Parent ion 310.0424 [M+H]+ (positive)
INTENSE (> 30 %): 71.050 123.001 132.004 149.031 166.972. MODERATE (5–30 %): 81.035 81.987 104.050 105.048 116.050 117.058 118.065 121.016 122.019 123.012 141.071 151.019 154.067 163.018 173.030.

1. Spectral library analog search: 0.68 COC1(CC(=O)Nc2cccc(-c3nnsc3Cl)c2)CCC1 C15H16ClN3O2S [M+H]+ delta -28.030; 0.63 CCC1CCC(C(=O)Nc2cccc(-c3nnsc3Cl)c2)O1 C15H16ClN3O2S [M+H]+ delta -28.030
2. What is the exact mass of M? 309.0339
3. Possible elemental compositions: C13H12ClN3O2S (+4.0 ppm), C8H10ClF2N7S (-7.7 ppm), C12H11ClF3NO3 (-9.2 ppm); 73 CHNOPSFCl formulas within 10 ppm
4. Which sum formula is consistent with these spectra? C13H12ClN3O2S
5. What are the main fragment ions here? 118.065 C8H8N+, 117.058 C8H7N+, 71.050 C4H7O+
6. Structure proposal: O=C(Nc1cccc(-c2nnsc2Cl)c1)C1CCCO1
7. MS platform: Bruker timsTOF Pro 2
8. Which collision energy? 60 eV
9. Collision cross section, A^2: 187.5
